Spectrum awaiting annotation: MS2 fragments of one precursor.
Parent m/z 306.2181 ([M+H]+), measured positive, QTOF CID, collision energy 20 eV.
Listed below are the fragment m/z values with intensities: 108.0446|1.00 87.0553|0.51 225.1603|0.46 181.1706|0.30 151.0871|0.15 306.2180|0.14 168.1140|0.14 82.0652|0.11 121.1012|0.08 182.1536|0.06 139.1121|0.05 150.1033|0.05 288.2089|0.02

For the [M+H]+ case the neutral comes to 306.2181 - 1.0073 = 305.2108 Da.
The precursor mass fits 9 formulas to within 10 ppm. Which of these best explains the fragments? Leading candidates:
C17H27N3O2 +1.6 ppm, 100%
C14H28FN3O3 -2.1 ppm, 36%
C12H28ClN7 +4.4 ppm, 71%
C10H24FN9O +6.7 ppm, 48%
C14H31N3O2S -9.4 ppm, 36%
C12H28ClN7 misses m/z 168.1140; C17H27N3O2 gets it as C8H14N3O+.
In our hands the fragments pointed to C17H27N3O2: +1.6 ppm, RDBE 6.
Main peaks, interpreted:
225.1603 C12H21N2O2+, loss of C5H7N
181.1706 C11H21N2+, loss of C6H7NO2
151.0871 C8H11N2O+, loss of C9H17NO
108.0446 C6H6NO+, loss of C11H22N2O
87.0553 C3H7N2O+, loss of C14H21NO
Substructure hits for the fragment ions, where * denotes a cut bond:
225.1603 *C(=O)NCCNC(=O)CCC1CCCCC1
151.0871 *CCNC(=O)c1cccn1C
108.0446 *C(=O)c1cccn1C
Here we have 3-cyclohexyl-N-{2-[(1-methyl-1H-pyrrol-2-yl)formamido]ethyl}propanamide, C17H27N3O2, whose SMILES is C1CCC(CCC(=O)NCCNC(=O)c2cccn2C)CC1.
